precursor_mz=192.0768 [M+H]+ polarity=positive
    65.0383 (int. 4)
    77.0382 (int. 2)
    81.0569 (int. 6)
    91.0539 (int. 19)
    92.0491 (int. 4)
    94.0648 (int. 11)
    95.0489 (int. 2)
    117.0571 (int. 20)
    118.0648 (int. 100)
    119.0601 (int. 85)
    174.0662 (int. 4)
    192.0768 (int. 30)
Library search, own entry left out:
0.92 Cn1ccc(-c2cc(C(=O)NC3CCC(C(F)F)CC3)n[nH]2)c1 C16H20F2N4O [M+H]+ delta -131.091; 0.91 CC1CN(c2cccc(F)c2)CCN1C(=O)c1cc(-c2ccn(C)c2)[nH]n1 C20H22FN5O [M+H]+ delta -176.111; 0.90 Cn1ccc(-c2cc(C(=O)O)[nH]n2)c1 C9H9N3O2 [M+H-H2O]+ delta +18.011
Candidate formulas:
C9H9N3O2 (+0.2 ppm)
Predicted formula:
C9H9N3O2
What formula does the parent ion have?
C9H10N3O2+
Putative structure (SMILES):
Cn1cccc1-c1cc(C(=O)O)[nH]n1
Identity:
3-(1-methyl-1H-pyrrol-2-yl)-1H-pyrazole-5-carboxylic acid
Instrument:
Orbitrap ID-X
Energy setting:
NCE 45%
